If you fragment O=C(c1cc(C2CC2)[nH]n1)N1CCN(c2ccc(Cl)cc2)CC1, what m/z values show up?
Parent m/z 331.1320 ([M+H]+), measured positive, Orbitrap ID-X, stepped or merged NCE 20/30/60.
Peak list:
BIG PEAKS (above 30% of base peak): 153.0657; 331.1318. MID-SIZE PEAKS (5-30%): 53.0019; 95.0488; 105.0444; 135.0551; 154.0416; 178.0974; 197.0839; 288.0899. SMALL PEAKS (below 5%): 53.0383; 77.0383; 79.0539; 134.0710; 195.0682; 204.1132.
